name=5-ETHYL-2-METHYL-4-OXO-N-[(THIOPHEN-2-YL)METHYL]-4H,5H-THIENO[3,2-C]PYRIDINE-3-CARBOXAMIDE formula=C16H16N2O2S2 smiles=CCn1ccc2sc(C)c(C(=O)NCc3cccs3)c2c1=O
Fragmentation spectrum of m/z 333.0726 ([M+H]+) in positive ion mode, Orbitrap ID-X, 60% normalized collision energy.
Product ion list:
- tall (30-100%): 97.0105
- medium (5-30%): 164.0164,210.0221,220.0428
- short (0-5%): 53.0385,176.0166,192.0114,192.0477
